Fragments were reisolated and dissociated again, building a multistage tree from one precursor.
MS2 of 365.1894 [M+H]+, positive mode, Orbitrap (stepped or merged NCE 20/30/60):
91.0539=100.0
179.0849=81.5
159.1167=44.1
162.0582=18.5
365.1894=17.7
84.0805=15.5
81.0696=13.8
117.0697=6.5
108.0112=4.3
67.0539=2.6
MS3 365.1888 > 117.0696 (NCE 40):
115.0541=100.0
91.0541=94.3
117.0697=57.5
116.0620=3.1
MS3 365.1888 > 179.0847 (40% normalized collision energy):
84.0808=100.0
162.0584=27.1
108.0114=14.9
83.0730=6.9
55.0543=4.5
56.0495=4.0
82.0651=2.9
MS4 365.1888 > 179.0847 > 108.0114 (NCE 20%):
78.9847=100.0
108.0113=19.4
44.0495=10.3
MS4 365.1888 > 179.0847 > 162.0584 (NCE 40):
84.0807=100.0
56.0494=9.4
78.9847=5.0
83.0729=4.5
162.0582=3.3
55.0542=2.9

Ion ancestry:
C19H29N2O3S+ -(C10H20N2O3S)-> C9H9+
C19H29N2O3S+ -(C13H14O)-> C6H15N2O2S+ -(C4H9N)-> C2H6NO2S+
C19H29N2O3S+ -(C13H14O)-> C6H15N2O2S+ -(H3N)-> C6H12NO2S+
Formula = C19H28N2O3S
Smiles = CS(=O)(=O)N1CCCC1CNC(=O)C1CCC(c2ccccc2)CC1
